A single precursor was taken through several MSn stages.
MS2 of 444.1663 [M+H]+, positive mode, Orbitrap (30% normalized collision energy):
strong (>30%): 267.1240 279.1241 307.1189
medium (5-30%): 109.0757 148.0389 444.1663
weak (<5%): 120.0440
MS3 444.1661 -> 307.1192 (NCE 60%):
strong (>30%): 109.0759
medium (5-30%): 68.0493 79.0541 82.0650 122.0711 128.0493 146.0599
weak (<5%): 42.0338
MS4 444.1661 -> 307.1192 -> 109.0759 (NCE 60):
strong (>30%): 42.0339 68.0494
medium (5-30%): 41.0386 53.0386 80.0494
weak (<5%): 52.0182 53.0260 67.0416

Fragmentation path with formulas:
C24H22N5O4+ -(C7H7NO2)-> C17H15N4O2+
Formula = C24H21N5O4
Smiles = Cc1cc(C)n(-c2nc(-c3ccccc3)cc(=O)n2CC(=O)Nc2ccc3c(c2)OCO3)n1
